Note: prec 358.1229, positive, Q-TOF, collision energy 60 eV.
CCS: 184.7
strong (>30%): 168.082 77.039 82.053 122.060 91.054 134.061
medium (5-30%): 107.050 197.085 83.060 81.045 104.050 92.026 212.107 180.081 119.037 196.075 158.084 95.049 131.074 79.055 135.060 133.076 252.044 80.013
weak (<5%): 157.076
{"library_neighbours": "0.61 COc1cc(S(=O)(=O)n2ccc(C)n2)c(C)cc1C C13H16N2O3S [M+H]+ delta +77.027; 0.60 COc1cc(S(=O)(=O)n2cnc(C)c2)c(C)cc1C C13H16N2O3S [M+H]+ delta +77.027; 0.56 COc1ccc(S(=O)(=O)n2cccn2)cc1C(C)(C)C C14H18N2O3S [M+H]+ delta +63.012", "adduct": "[M+H]+", "formula": "C18H19N3O3S", "fragments": "168.082 C12H10N+; 122.060 C7H8NO+; 91.054 C7H7+; 82.053 C4H6N2+; 77.039 C6H5+", "smiles": "COc1ccc(N(Cc2ccccc2)S(=O)(=O)c2cnn(C)c2)cc1"}
